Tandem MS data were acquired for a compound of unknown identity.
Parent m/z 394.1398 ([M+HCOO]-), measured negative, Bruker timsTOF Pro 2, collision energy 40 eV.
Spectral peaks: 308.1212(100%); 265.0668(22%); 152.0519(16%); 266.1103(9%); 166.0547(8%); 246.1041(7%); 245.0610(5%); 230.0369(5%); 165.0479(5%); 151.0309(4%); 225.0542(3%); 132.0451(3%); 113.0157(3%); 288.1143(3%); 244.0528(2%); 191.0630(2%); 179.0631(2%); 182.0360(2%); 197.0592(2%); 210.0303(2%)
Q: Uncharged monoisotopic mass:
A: 349.1413
Q: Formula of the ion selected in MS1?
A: C16H20F4N3O4-
Q: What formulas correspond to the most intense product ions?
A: 308.1212 C15H16F2N3O2-, 166.0547 C8H7FN2O-, 152.0519 C8H7FNO-, 151.0309 C7H4FN2O-, 132.0451 C8H6NO-
Q: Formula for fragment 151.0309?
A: C7H4FN2O-
Q: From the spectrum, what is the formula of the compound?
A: C15H19F4N3O2
Q: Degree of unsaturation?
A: 6
Q: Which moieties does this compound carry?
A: amide, aniline nitrogen, benzene ring, trifluoromethyl, aryl fluoride
Q: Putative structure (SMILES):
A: CC(=O)Nc1ccc(F)c(NCC(=O)N(CC(F)(F)F)C(C)C)c1
